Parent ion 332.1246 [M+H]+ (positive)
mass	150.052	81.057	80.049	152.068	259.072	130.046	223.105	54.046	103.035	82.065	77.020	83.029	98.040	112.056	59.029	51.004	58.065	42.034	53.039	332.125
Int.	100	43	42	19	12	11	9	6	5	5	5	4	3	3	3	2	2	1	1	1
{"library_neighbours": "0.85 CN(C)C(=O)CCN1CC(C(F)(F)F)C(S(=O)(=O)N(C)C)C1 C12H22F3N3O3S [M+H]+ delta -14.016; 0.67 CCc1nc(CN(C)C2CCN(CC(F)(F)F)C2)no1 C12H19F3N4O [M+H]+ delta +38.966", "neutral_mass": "331.1177", "formula": "C11H20F3N3O3S", "fragments": "259.072 C8H14F3N2O2S+; 152.068 C6H9F3N+; 150.052 C6H7F3N+", "groups": "amide; tertiary amine; sulfonamide; pyrrolidine; trifluoromethyl", "smiles": "CCNC(=O)CN1CC(C(F)(F)F)C(S(=O)(=O)N(C)C)C1", "instrument": "Orbitrap ID-X, MSn scans merged into one pseudo-MS2", "collision_energy": "merged NCE 20/30/40/60"}
